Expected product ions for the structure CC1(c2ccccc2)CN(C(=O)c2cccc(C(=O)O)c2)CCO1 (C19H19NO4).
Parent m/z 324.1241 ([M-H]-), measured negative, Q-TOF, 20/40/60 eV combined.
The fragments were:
324.124 | 100 <C19H18NO4->; 121.030 | 47 <C7H5O2->; 280.134 | 27 <C18H18NO2->; 133.066 | 18 <C9H9O->; 77.039 | 9 <C6H5->; 119.051 | 2 <C8H7O->; 142.066 | 2 <C10H8N->; 146.061 | 2 <C9H8NO->
